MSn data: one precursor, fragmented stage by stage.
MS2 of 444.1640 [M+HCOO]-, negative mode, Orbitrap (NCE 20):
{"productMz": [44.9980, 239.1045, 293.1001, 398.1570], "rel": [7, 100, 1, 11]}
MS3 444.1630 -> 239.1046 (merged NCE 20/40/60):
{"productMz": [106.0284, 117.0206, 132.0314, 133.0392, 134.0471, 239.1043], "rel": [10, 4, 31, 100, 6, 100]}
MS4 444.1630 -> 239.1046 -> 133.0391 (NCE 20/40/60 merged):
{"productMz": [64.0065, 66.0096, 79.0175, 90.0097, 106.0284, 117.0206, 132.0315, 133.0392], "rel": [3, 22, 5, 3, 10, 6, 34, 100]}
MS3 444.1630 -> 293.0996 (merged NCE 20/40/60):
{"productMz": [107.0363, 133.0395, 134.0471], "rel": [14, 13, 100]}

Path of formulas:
C19H22N7O6- -(C7H11NO6)-> C12H11N6- -(C7H8N)-> C5H3N5-
C19H22N7O6- -(C8H9NO2)-> C11H13N6O4-
Question: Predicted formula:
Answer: C18H21N7O4
Question: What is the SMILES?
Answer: CNC(=O)C1OC(n2cnc3c(NCc4ccc(N)cc4)ncnc32)C(O)C1O
Question: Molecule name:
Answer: Ab-meca
